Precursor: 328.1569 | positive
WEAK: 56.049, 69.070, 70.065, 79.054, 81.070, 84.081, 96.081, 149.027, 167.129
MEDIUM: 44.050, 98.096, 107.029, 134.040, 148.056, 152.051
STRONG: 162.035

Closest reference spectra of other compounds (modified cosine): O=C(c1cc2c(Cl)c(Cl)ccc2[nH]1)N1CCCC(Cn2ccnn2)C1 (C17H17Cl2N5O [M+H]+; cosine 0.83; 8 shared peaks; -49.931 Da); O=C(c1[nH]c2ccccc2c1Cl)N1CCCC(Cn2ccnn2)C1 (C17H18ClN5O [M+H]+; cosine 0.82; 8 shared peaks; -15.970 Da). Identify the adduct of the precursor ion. [M+H]+. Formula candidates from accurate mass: C11H26ClN5O2S (+0.2 ppm), C17H18FN5O (+0.3 ppm), C9H19F6N5O (+0.7 ppm), C13H23F2NO6 (+0.9 ppm); 18 CHNOPSFCl formulas within 5 ppm. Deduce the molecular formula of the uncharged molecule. C17H18FN5O. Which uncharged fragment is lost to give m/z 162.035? C8H14N4. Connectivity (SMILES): O=C(c1cc2cc(F)ccc2[nH]1)N1CCCC(Cn2ccnn2)C1. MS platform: Orbitrap ID-X. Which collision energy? NCE 60%.
